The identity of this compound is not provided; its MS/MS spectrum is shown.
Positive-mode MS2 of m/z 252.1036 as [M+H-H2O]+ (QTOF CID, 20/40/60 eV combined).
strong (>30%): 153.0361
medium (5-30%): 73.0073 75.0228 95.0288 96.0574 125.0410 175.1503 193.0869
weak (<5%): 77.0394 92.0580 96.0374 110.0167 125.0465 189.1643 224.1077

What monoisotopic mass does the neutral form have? 269.1063
Give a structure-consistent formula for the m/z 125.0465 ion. C6H7NO2+
Give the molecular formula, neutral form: C13H16FNO4
Present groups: carboxylic acid; amide; methoxy; benzene ring; aryl fluoride
Translate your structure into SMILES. c1(OC)cc(C(=O)NCC(C)(C)C(=O)O)ccc1F
